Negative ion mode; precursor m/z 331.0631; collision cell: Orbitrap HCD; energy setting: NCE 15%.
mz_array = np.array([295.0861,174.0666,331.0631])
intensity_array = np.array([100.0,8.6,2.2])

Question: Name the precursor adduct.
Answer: [M+Cl]-
Question: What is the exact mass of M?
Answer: 296.0943
Question: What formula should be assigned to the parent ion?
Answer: C12H16ClN4O3S-
Question: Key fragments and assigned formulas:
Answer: 295.0861 C12H15N4O3S-; 174.0666 C9H8N3O-
Question: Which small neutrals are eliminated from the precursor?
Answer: ClH (hydrogen chloride) to 295.0861
Question: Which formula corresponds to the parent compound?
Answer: C12H16N4O3S
Question: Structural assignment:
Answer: CS(=O)(=O)NCCn1cc(C(O)c2ccccc2)nn1
